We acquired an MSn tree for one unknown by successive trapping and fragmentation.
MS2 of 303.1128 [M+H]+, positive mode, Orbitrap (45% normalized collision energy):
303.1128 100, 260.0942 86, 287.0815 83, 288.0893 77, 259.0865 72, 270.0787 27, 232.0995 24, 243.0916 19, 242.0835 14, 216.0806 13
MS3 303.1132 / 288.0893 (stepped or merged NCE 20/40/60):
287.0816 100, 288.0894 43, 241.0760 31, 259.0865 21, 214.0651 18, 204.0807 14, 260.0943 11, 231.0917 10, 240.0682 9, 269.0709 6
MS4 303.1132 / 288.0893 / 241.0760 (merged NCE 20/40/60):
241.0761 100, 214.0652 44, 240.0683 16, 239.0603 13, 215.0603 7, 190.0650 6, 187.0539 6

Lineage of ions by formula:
C19H15N2O2+, minus CH3 gives C18H12N2O2+, minus CH3O2 gives C17H9N2+
1. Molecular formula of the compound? C19H14N2O2
2. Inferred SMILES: COc1nc2c(c(-c3ccco3)c1C#N)CCc1ccccc1-2
